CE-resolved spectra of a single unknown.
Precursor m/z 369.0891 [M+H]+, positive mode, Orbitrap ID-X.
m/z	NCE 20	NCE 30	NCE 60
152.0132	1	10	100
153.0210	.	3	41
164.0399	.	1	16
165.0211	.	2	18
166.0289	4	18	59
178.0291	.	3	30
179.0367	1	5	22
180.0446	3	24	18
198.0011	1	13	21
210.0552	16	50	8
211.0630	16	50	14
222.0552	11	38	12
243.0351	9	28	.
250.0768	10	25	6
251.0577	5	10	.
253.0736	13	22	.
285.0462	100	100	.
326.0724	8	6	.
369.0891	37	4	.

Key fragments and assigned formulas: 285.0462 C12H14ClN2O2S+, 253.0736 C12H14ClN2O2+, 243.0351 C10H12ClN2OS+, 211.0630 C10H12ClN2O+, 179.0367 C9H8ClN2+, 165.0211 C8H6ClN2+, 153.0210 C7H6ClN2+. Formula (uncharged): C14H17ClN6O2S. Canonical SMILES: n1nc(SCC(=O)Nc2cc(Cl)ccc2N2CCOCC2)n(C)n1.
